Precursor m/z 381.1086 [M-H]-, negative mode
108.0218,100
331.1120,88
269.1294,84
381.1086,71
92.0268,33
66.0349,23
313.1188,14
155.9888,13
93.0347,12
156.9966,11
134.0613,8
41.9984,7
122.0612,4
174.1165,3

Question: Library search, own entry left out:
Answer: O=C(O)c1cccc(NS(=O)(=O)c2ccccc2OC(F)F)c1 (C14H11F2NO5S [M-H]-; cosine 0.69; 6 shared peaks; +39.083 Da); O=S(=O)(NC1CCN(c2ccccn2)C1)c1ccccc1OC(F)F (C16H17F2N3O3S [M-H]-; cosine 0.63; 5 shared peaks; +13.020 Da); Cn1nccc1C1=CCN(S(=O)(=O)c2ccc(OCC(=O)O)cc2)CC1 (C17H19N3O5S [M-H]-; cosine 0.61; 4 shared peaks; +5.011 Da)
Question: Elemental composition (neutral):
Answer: C18H20F2N2O3S
Question: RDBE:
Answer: 9
Question: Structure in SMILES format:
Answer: c1ccc(S(=O)(=O)Nc2cccc3c2CN(CCC)C3)c(OC(F)F)c1
Question: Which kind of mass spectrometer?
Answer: Orbitrap ID-X, MSn scans merged into one pseudo-MS2
Question: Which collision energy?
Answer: NCE 20/30/40/60 merged
